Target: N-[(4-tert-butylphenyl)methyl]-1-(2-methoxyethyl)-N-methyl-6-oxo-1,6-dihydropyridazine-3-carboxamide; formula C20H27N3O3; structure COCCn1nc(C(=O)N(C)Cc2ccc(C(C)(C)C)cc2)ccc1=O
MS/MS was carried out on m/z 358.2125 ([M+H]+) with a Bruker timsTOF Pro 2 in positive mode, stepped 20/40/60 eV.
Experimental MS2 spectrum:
91.0549 4
105.0705 12
107.0865 2
117.0706 21
119.0863 14
132.0941 25
147.1177 100
326.1856 3
358.2129 3
